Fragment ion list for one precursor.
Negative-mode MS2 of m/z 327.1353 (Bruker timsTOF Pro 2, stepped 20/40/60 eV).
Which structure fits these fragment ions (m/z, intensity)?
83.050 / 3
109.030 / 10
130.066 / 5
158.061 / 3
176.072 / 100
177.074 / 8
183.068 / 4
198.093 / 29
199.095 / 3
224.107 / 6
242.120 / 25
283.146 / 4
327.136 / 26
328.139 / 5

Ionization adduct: [M-H]-
Computed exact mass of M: 328.1423
Proposed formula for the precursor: C18H19N2O4-
Composition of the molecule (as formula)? C18H20N2O4
Can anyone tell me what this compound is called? 2-[2-(3,5-dimethyl-1,2-oxazol-4-yl)propanoyl]-1,2,3,4-tetrahydroisoquinoline-3-carboxylic acid
Connectivity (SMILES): c1cccc2c1CN(C(=O)C(C)c1c(C)noc1C)C(C(=O)O)C2
